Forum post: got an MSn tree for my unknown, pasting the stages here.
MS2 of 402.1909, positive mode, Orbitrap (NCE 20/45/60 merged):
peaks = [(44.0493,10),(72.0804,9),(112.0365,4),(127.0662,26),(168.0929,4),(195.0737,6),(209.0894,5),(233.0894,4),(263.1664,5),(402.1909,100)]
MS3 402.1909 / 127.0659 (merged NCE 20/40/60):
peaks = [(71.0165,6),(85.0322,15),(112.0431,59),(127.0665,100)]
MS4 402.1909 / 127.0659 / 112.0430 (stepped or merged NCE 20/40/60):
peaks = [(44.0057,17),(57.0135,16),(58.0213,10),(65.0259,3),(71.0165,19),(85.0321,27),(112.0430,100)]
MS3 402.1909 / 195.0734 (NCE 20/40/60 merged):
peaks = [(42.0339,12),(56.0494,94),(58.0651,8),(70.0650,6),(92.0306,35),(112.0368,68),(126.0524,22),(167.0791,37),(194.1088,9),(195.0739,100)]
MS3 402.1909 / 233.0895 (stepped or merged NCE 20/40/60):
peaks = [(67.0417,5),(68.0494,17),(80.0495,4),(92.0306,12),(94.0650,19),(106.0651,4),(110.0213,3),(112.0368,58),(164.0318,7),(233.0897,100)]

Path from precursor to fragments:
C18H24F4N5O+, minus C12H16F3N3O gives C6H8FN2+, minus CH3 gives C5H5FN2+
C18H24F4N5O+, minus C8H15F2N3O gives C10H9F2N2+
C18H24F4N5O+, minus C8H12FN3 gives C10H12F3N2O+
Adduct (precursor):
[M+H]+
Based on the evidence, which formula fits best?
C18H23F4N5O
Connectivity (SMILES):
C12CN(c3ncnc(CC)c3F)CC1CN(C1CCN(CC(F)(F)F)C1=O)C2
